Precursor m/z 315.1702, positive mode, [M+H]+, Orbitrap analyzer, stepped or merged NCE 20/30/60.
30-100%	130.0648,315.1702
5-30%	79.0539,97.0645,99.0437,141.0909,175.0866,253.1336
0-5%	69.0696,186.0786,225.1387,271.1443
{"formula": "C18H22N2O3", "precursor_ion": "C18H23N2O3+", "fragments": "253.1336 C16H17N2O+, 225.1387 C15H17N2+, 175.0866 C10H11N2O+, 141.0909 C8H13O2+, 130.0648 C9H8N+, 99.0437 C5H7O2+, 97.0645 C6H9O+, 79.0539 C6H7+", "rdbe": "9", "smiles": "n1(CC(=O)NC2CCC3OCCOC3C2)ccc2ccccc21"}
